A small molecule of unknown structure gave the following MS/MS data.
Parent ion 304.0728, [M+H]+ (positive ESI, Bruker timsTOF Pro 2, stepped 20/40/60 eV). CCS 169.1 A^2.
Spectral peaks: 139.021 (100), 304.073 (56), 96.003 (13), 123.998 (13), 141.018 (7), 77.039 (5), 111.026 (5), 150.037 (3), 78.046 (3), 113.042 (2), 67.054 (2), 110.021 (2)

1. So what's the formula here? C12H12F3N3OS
2. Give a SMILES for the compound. CCc1ccc(C(=O)Nc2cnn(CC(F)(F)F)c2)s1
